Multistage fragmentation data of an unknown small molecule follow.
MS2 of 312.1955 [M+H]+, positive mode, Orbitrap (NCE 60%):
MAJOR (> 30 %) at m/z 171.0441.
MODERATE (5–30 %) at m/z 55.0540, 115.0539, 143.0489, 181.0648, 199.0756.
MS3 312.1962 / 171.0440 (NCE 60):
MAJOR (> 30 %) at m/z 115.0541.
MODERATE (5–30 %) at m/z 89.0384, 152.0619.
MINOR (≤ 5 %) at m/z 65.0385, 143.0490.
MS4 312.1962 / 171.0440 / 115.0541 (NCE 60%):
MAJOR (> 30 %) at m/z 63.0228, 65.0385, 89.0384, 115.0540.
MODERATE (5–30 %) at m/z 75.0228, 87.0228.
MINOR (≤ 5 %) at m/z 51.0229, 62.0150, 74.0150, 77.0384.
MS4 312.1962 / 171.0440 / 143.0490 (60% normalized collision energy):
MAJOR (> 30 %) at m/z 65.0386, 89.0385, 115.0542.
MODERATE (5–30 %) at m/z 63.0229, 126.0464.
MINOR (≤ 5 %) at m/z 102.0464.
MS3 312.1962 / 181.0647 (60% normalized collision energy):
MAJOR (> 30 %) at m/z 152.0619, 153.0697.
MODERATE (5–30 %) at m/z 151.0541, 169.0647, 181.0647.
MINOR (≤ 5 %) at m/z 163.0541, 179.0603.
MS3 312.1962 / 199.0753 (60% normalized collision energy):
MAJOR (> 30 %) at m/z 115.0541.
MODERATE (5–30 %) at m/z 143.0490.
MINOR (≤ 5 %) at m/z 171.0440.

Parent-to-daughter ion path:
C20H26NO2+, minus C9H19N gives C11H7O2+, minus C2O2 gives C9H7+
C20H26NO2+, minus C9H19N gives C11H7O2+, minus CO gives C10H7O+
C20H26NO2+, minus C7H17NO gives C13H9O+
C20H26NO2+, minus C7H15N gives C13H11O2+
FORMULA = C20H25NO2
NAME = N-cycloheptyl-2-ethoxy-1-naphthamide
SMILES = CCOc1ccc2ccccc2c1C(=O)NC1CCCCCC1
